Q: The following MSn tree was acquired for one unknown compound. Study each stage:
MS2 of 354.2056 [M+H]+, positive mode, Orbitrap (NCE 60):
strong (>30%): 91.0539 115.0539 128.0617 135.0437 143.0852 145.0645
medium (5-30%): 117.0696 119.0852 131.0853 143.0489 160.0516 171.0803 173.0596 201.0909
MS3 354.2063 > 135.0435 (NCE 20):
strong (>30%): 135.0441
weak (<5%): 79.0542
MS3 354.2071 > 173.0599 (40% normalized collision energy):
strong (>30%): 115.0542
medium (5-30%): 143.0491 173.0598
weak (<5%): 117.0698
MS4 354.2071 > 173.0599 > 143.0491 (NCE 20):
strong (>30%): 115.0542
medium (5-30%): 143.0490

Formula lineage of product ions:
C22H28NO3+ -(C14H21NO)-> C8H7O2+
C22H28NO3+ -(C11H19NO)-> C11H9O2+ -(CH2O)-> C10H7O+
Formula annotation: C22H27NO3. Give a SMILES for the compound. CC(CNCC1(c2ccc3c(c2)OCO3)CCOCC1)c1ccccc1.
